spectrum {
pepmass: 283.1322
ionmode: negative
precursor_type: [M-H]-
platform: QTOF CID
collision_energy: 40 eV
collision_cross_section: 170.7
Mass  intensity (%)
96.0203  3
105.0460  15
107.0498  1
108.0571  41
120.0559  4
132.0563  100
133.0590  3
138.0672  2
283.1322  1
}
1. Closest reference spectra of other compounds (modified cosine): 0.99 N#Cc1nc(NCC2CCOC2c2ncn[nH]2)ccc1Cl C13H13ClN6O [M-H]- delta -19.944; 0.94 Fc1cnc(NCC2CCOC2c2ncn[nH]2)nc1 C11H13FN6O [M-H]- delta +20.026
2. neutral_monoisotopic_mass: 284.1386
3. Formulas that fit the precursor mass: C13H21ClN4O (-3.2 ppm), C14H16N6O (+3.2 ppm), C19H18F2 (+6.4 ppm), C9H22FN4O3P (-6.6 ppm), C13H20N2O5 (+7.9 ppm); 27 CHNOPSFCl formulas within 10 ppm
4. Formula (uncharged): C14H16N6O
5. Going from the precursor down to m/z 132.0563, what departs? C7H9N3O
6. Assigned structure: Cc1ccc(NCC2CCOC2c2ncn[nH]2)nc1C#N
